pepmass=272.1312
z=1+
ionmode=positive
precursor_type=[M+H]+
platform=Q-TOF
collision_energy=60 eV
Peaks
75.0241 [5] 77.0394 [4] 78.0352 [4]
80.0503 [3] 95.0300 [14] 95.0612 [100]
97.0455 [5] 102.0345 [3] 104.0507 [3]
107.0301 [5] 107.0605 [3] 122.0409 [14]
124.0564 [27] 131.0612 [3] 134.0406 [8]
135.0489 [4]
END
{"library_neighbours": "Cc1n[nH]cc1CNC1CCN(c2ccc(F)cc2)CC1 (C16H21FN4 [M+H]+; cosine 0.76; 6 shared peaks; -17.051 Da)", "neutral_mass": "271.1233", "formula": "C14H14FN5", "fragments": "97.0455 C6H6F+; 95.0612 C5H7N2+; 95.0300 C6H4F+", "rdbe": "10", "smiles": "Cc1cc(CNc2cnn(-c3ccccc3F)c2)[nH]n1"}
